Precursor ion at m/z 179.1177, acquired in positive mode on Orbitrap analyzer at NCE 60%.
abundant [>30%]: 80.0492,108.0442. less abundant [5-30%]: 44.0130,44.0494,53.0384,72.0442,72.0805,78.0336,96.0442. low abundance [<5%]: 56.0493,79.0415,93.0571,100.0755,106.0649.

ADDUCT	[M+H]+
FORMULA	C10H14N2O
NAME	Nikethamide
SMILES	CCN(CC)C(=O)c1cccnc1
